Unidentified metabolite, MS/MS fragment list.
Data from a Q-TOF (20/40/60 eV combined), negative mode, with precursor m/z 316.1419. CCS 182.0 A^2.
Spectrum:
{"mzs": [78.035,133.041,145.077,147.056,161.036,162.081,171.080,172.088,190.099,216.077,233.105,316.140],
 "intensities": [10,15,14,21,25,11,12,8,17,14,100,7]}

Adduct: [M-H]-
Formula: C15H19N5O3
Smiles: C=CCNC(=O)NC(=O)Cn1nc(CC)c(CC)c(C#N)c1=O
Name: 1-[2-(5-cyano-3,4-diethyl-6-oxo-1,6-dihydropyridazin-1-yl)acetyl]-3-(prop-2-en-1-yl)urea
